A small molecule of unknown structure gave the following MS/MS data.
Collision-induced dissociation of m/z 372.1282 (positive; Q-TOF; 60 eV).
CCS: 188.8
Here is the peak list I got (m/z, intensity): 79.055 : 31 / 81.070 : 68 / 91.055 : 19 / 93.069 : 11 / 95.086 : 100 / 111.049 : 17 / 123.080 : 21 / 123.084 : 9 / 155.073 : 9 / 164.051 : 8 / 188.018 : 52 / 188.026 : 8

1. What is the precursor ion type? [M+H]+
2. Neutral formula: C17H22FNO5S
3. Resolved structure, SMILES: C1CCCCC1(CC(=O)O)CC(=O)Nc1cc(S(C)(=O)=O)ccc1F
